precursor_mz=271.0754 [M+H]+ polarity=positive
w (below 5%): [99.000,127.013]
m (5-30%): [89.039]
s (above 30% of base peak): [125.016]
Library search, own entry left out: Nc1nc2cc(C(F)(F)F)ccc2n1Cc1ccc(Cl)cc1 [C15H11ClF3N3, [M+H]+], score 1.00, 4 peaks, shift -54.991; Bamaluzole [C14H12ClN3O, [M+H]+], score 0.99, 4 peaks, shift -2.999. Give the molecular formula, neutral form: C14H11ClN4. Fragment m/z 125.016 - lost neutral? C7H6N4. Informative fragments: 125.016 = chlorobenzyl. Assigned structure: c1cnc(-c2nccn2Cc2ccc(Cl)cc2)cn1. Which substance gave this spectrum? 2-{1-[(4-chlorophenyl)methyl]-1H-imidazol-2-yl}pyrazine. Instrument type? Bruker timsTOF Pro 2. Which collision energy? 40 eV. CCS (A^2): 159.7.
